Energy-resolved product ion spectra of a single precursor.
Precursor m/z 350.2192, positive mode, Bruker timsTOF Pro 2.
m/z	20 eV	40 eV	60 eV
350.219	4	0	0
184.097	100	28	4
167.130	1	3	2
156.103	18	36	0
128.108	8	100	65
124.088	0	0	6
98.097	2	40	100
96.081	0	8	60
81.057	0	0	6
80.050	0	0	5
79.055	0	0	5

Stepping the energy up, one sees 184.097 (C9H14NO3+) lose its lead to 98.097 (C6H12N+).
What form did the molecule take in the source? [M+H]+. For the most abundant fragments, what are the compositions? 184.097 C9H14NO3+; 156.103 C8H14NO2+; 128.108 C7H14NO+; 98.097 C6H12N+; 96.081 C6H10N+. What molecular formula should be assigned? C17H27N5O3. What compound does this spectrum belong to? 3-methoxy-1-{2-[4-(1-methyl-1H-pyrazol-4-yl)piperazin-1-yl]-2-oxoethyl}azepan-2-one. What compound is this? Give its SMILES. COC1CCCCN(CC(=O)N2CCN(c3cnn(C)c3)CC2)C1=O.
